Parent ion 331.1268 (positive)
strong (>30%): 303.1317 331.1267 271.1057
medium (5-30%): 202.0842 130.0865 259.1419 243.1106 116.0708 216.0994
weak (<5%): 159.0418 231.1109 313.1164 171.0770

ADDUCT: [M+H]+
FORMULA: C15H17F3N2O3
GROUPS: carboxylic acid; lactam; tertiary amine; benzene ring; piperazine; trifluoromethyl
SMILES: O=C(O)CCN1CCN(Cc2ccc(C(F)(F)F)cc2)C(=O)C1
INSTRUMENT: Bruker timsTOF Pro 2
COLLISION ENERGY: 20 eV
CCS: 179.7
